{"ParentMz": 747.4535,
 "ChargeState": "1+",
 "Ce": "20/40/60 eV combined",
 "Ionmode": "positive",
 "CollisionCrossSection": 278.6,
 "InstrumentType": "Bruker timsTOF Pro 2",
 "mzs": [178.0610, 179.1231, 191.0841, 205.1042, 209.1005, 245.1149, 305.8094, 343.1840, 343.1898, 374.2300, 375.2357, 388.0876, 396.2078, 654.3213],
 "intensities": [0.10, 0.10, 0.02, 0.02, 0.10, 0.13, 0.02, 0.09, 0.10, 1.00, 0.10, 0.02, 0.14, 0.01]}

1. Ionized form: [2M+H]+
2. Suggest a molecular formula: C18H27N7O2
3. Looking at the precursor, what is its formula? C36H55N14O4+
4. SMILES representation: C(C)C(CC)n1nc(C(=O)N2Cc3nnc(C)n3CC2C(=O)NC)cc1C
